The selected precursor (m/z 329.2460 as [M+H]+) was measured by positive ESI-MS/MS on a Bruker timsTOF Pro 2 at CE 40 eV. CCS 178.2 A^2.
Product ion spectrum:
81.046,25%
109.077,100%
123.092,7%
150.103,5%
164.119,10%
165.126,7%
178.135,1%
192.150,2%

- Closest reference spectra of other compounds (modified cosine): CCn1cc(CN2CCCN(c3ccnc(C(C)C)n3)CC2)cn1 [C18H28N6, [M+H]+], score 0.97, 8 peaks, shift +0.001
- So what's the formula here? C18H28N6
- Report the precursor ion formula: C18H29N6+
- Which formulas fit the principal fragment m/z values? 164.119 C9H14N3+; 109.077 C6H9N2+; 81.046 C4H5N2+
- Which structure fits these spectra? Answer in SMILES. CCc1cc(N2CCCN(Cc3cnn(CC)c3)CC2)nc(C)n1
- Identity: 1-[(1-ethyl-1H-pyrazol-4-yl)methyl]-4-(6-ethyl-2-methylpyrimidin-4-yl)-1,4-diazepane
